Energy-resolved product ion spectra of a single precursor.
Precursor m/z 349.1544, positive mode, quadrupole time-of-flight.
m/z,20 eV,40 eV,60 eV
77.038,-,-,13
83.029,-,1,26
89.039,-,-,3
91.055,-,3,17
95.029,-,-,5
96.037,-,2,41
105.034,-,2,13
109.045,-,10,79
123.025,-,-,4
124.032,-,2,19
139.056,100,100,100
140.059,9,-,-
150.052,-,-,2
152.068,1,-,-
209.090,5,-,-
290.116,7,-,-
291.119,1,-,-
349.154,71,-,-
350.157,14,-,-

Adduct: [M+H]+. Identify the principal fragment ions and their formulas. 139.056 C8H8FO+; 124.032 C7H5FO+; 109.045 C7H6F+; 105.034 C7H5O+; 96.037 C6H5F+; 91.055 C7H7+; 83.029 C5H4F+; 77.038 C6H5+. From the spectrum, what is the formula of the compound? C16H20F4N2O2. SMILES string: COc1cccc(CN2CC(NC(C)=O)CCC2C(F)(F)F)c1F.
